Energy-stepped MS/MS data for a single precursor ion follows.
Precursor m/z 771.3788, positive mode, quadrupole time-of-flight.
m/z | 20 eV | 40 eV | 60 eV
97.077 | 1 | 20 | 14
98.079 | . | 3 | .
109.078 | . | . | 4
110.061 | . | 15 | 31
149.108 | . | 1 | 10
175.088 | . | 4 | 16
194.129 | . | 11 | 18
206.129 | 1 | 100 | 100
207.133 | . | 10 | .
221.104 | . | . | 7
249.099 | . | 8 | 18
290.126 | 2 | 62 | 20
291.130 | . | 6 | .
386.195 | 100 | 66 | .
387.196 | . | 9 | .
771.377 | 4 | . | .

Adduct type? [2M+H]+
What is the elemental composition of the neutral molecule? C18H23N7O3
Proposed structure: Cc1c(C2C(CNc3c(C#N)c(=O)n(C)c(=O)n3C)CC(=O)N2C)cnn1C
